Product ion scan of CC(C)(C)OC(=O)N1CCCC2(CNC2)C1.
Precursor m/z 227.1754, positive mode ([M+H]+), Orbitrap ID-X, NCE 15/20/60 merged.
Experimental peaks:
70.065 58 C4H8N+
81.069 34 C6H9+
82.065 45 C5H8N+
96.080 54 C6H10N+
98.096 66 C6H12N+
110.096 194 C7H12N+
142.086 61 C7H12NO2+
171.113 999 C8H15N2O2+
